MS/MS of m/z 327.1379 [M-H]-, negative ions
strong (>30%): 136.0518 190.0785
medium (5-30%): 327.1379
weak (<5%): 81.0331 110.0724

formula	C16H17FN6O
fragments	190.0785 C10H9FN3-, 136.0518 C6H6N3O-
smiles	Cc1n[nH]c(C)c1NC(=O)Nc1ccnn1Cc1ccc(F)cc1
name	3-(3,5-dimethyl-1H-pyrazol-4-yl)-1-{1-[(4-fluorophenyl)methyl]-1H-pyrazol-5-yl}urea
instrument	Bruker timsTOF Pro 2
collision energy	20 eV
ccs	179.1
